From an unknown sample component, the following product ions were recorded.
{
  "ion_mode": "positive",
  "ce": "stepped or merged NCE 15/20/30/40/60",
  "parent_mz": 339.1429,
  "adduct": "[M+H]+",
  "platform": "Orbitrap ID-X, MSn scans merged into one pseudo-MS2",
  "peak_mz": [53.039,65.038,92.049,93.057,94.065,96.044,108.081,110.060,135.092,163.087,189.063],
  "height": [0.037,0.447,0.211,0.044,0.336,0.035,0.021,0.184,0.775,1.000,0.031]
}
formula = C16H17F3N4O
smiles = Cc1cccc(N(C)C(=O)Cn2nc(C(F)(F)F)c3c2CCC3)n1
